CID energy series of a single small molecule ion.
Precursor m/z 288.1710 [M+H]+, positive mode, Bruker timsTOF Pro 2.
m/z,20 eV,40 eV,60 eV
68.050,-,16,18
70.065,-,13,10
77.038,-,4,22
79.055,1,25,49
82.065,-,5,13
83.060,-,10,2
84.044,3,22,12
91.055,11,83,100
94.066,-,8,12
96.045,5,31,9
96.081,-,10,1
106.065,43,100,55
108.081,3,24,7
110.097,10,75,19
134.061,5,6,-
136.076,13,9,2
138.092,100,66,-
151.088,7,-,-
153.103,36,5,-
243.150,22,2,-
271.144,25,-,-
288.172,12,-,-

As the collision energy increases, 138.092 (C8H12NO+) gives way to 91.055 (C7H7+) as the dominant ion.
Q: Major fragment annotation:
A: 271.144 C16H19N2O2+; 243.150 C15H19N2O+; 153.103 C8H13N2O+; 138.092 C8H12NO+; 136.076 C8H10NO+; 110.097 C7H12N+; 108.081 C7H10N+; 106.065 C7H8N+
Q: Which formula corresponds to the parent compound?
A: C16H21N3O2
Q: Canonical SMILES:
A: c1cccc(C(N)C(=O)NC2CC(=O)N(C3CC3C)C2)c1
